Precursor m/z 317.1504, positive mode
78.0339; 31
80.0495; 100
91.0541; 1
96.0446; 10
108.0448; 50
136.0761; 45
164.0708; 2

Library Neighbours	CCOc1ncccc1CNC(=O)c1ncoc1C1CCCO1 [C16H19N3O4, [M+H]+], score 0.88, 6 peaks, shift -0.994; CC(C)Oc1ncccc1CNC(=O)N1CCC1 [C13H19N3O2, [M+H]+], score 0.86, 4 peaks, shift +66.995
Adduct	[M+H]+
Candidate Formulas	C17H20N2O4 (+2.6 ppm), C9H25ClN6O2S (-5.4 ppm), C18H21FN2S (+6.9 ppm); 45 CHNOPSFCl formulas within 10 ppm
Formula	C17H20N2O4
Fragments	136.0761 C8H10NO+; 108.0448 C6H6NO+; 80.0495 C5H6N+
Smiles	c12c(C(=O)OCCCn3ccccc3=O)noc1CCCCC2
Instrument	Bruker timsTOF Pro 2
Collision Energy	60 eV
Ccs	171.7
